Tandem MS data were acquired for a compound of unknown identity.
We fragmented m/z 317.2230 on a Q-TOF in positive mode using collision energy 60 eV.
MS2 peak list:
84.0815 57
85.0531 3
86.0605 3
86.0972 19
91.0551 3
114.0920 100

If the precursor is [M+H]+, then M = 317.2230 - 1.0073 = 316.2157 Da.
10 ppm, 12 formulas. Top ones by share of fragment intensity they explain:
C16H29FN2O3 -1.6 ppm, 100%
C19H28N2O2 +2.0 ppm, 100%
C12H25FN8O +6.9 ppm, 100%
C16H32N2O2S -8.6 ppm, 99%
Candidates C19H28N2O2 and C16H29FN2O3 share identical fragment coverage; final call C19H28N2O2 (+2.0 ppm, RDBE 7).
Subformula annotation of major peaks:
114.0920 C6H12NO+, loss of C13H17NO
86.0972 C5H12N+, loss of C14H17NO2
85.0531 C4H7NO+, loss of C15H22NO
84.0815 C5H10N+, loss of C14H19NO2
Possible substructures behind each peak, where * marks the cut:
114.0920 *C1COCCN1CC
86.0972 *NCC1(*)CCC1
85.0531 *C1COCCN1*
84.0815 *NCC1(*)CCC1
What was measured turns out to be CCN1CCOCC1C(=O)NCC1(Cc2ccccc2)CCC1, i.e. C19H28N2O2.
Be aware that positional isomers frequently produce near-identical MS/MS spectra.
